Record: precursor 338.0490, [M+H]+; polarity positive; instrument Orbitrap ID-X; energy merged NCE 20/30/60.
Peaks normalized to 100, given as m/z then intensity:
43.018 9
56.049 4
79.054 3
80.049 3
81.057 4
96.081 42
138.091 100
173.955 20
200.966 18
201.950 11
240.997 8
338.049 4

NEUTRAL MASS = 337.0426
FRAGMENTS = 240.997 C9H10BrN2O+, 200.966 C6H6BrN2O+, 138.091 C8H12NO+, 96.081 C6H10N+, 56.049 C3H6N+
FORMULA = C14H16BrN3O2
RDBE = 8
GROUPS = amide, pyridine, aryl bromide
SMILES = Cc1noc(C)c1C(C)(C)NC(=O)c1ccc(Br)cn1
